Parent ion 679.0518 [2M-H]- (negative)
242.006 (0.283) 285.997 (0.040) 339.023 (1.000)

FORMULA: C12H12N4O4S2
FRAGMENTS: 339.023 C12H11N4O4S2-, 242.006 C8H8N3O2S2-
GROUPS: carboxylic acid; nitrile; sulfonamide; thiophene; pyrazole
SMILES: Cc1sc(C(=O)O)cc1S(=O)(=O)Nc1ccn(CCC#N)n1
NAME: 4-{[1-(2-cyanoethyl)-1H-pyrazol-3-yl]sulfamoyl}-5-methylthiophene-2-carboxylic acid
INSTRUMENT: Bruker timsTOF Pro 2
COLLISION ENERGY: 20 eV
CCS: 233.6
